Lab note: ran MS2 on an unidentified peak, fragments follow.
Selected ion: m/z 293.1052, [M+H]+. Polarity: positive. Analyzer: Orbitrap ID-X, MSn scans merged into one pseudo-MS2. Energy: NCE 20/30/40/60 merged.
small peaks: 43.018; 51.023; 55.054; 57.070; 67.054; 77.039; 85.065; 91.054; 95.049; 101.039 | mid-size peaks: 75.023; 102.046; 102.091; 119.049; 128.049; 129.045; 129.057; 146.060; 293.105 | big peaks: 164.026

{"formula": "C15H17ClN2O2", "smiles": "O=C(Cc1c[nH]c2cc(Cl)ccc12)NCC1CCOC1"}
